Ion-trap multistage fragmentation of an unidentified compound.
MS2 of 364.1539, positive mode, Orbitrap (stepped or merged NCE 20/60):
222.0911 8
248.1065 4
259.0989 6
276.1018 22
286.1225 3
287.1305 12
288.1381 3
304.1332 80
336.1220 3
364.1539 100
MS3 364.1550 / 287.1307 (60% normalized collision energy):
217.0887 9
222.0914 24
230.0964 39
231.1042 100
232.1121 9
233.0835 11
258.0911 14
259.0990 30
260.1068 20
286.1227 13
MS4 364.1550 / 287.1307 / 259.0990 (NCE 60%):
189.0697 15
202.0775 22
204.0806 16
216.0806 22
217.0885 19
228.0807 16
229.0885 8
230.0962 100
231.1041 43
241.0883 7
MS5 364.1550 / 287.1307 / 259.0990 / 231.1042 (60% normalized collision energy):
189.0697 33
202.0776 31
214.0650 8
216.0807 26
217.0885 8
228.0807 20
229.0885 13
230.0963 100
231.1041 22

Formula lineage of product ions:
C22H22NO4+, minus C2H5O3 gives C20H17NO+, minus C2H4 gives C18H13NO+, minus CO gives C17H13N+
Question: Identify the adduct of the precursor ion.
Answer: [M+H]+
Question: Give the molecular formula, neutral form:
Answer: C22H21NO4
Question: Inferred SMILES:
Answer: COC(=O)C(O)c1c(C)nc2ccccc2c1-c1ccc2c(c1)CCCO2
